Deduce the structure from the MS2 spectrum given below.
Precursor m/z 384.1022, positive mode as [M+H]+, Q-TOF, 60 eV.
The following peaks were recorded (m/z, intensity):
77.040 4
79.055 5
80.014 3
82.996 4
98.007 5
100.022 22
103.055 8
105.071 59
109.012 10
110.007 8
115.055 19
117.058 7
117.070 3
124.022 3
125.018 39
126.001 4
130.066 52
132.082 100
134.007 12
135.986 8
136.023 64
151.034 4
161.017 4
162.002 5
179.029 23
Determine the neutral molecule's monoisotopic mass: 383.0940. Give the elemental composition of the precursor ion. C19H18N3O4S+. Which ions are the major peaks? 179.029 C8H7N2OS+; 135.986 C6H2NOS+; 132.082 C9H10N+; 130.066 C9H8N+; 125.018 C5H5N2S+; 115.055 C9H7+; 105.071 C8H9+; 103.055 C8H7+. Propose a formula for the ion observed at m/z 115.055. C9H7+. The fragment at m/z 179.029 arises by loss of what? C11H11NO3. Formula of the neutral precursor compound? C19H17N3O4S. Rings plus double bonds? 13. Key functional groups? carboxylic acid; amide; benzene ring; thiophene. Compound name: 2-{3-[3-(thiophen-3-yl)-1,2,4-oxadiazol-5-yl]propanoyl}-1,2,3,4-tetrahydroisoquinoline-3-carboxylic acid. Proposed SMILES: O=C(O)C1Cc2ccccc2CN1C(=O)CCc1nc(-c2ccsc2)no1.
